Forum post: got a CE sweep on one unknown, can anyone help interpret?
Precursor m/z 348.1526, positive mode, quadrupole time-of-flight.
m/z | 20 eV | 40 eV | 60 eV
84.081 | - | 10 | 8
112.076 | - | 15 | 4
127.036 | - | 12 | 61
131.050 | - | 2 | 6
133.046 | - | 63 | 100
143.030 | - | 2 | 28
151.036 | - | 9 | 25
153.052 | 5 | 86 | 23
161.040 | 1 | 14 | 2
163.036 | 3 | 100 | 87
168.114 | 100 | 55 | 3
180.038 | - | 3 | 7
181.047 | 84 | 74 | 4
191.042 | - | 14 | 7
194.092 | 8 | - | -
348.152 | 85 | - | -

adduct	[M+H]+
fragments	181.047 C10H7F2O+, 168.114 C8H14N3O+, 163.036 C10H5F2+, 153.052 C9H7F2+, 151.036 C9H5F2+, 127.036 C7H5F2+, 112.076 C6H10NO+, 84.081 C5H10N+
formula	C18H19F2N3O2
smiles	Fc1c(F)cccc1C1CC1C(=O)N1CCC(c2nc(C)no2)CC1
